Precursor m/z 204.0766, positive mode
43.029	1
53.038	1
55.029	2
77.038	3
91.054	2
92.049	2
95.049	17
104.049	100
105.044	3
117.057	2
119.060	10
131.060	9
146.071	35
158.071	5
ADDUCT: [M+H]+
NEUTRAL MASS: 203.0695
FORMULA: C10H9N3O2
NEUTRAL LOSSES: CH2O2 (formic acid (or H2O + CO)) to 158.071
DIAGNOSTIC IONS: 77.038 = phenyl
GROUPS: carboxylic acid, benzene ring
SMILES: O=C(O)Cn1cnc(-c2ccccc2)n1
INSTRUMENT: Orbitrap ID-X
COLLISION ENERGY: NCE 60
